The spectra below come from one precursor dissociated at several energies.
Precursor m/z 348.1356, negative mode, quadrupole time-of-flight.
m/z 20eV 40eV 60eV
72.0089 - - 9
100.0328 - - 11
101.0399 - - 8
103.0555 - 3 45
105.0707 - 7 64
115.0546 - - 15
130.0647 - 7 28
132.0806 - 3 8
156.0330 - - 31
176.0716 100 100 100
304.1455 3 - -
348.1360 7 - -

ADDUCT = [M-H]-
FRAGMENTS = 176.0716 C10H10NO2-, 156.0330 C9H4N2O-, 130.0647 C9H8N-, 115.0546 C9H7-, 105.0707 C8H9-, 103.0555 C8H7-, 100.0328 C8H4-
FORMULA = C20H19N3O3
SMILES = Cn1nc(CC(=O)N2Cc3ccccc3CC2C(=O)O)c2ccccc21
